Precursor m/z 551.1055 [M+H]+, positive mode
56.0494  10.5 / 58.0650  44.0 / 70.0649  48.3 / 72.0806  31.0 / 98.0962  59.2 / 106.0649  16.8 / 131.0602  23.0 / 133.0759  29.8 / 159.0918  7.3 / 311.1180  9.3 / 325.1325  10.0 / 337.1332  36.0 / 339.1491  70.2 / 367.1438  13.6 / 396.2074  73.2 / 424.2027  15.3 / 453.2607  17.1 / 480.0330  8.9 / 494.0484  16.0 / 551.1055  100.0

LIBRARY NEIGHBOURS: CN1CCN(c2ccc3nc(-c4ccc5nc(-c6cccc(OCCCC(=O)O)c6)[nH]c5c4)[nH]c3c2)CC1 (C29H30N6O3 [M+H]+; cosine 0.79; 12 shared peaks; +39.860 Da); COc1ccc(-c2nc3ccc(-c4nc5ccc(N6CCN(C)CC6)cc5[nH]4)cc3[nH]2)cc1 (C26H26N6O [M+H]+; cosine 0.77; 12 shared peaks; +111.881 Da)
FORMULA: C25H23IN6O
PRECURSOR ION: C25H24IN6O+
FRAGMENTS: 396.2074 C24H24N6+; 70.0649 C4H8N+; 58.0650 C3H8N+
GROUPS: phenol; tertiary amine; aniline nitrogen; benzene ring; piperazine; imidazole
SMILES: CN1CCN(c2ccc3nc(-c4ccc5nc(-c6ccc(O)c(I)c6)[nH]c5c4)[nH]c3c2)CC1
INSTRUMENT: Orbitrap ID-X
COLLISION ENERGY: merged NCE 20/60
